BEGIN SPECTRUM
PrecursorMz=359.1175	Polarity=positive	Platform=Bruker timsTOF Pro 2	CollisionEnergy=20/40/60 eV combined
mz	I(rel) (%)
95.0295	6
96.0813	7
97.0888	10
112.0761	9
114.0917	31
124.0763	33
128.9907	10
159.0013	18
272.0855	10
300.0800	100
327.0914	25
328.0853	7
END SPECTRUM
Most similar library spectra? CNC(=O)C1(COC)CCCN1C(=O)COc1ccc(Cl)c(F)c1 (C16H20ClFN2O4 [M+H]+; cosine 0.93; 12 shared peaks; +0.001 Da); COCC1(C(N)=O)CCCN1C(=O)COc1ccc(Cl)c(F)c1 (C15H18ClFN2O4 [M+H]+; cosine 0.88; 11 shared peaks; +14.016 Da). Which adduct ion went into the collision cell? [M+H]+. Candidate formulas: C16H20ClFN2O4 (+1.8 ppm), C22H15FN2O2 (-4.3 ppm), C13H17F2N6O2P (-4.6 ppm), C11H20F2N4O5S (-5.7 ppm), C15H15FN8S (-6.2 ppm); 103 CHNOPSFCl formulas within 10 ppm. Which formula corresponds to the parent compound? C16H20ClFN2O4. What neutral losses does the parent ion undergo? CH4O (methanol) to 327.0914. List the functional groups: amide, methoxy, benzene ring, pyrrolidine, aryl fluoride, aryl chloride. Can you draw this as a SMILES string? CNC(=O)C1(COC)CCCN1C(=O)COc1ccc(F)cc1Cl.
